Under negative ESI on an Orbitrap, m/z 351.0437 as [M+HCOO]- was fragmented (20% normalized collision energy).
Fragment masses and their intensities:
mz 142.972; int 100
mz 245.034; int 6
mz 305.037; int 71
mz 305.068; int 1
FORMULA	C12H11ClN6S
SMILES	c1cc(SCCNc2ccc3nnnn3n2)ccc1Cl
